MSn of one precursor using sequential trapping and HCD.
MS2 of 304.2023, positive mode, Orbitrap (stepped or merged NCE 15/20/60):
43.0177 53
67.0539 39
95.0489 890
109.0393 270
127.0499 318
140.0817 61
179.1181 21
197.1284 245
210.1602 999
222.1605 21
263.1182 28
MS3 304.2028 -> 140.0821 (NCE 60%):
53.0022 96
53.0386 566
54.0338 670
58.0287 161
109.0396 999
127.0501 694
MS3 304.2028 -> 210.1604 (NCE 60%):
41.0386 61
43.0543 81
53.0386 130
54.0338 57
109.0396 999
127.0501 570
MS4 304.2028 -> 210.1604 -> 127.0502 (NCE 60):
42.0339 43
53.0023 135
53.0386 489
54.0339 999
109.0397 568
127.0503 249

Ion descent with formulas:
C17H26N3O2+ -(C11H16O)-> C6H10N3O+
C17H26N3O2+ -(C6H6O)-> C11H20N3O+
1. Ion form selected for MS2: [M+H]+
2. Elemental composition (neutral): C17H25N3O2
3. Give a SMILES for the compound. CCC(CC)n1nc(C(=O)N(C)Cc2ccc(C)o2)cc1C
